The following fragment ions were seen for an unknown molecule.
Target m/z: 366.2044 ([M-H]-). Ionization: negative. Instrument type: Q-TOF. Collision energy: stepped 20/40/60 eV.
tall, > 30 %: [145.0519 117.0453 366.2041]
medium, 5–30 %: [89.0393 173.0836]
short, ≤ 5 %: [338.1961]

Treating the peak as [M-H]- leaves a neutral of 366.2044 + 1.0073 = 367.2117 Da.
Mass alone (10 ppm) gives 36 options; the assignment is C19H25N7O, error -1.0 ppm, RDBE 11.
Can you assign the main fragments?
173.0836 C9H9N4-, loss of C10H15N3O
145.0519 C7H5N4-, loss of C12H19N3O
117.0453 C7H5N2-, loss of C12H19N5O
Portions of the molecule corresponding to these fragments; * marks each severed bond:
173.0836 *C(C)n1nnc(-c2ccccc2)n1
145.0519 *n1nnc(-c2ccccc2)n1
With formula C19H25N7O, the structure that explains the spectrum is CCc1c(NC(=O)C(C)n2nnc(-c3ccccc3)n2)cnn1CC(C)C.
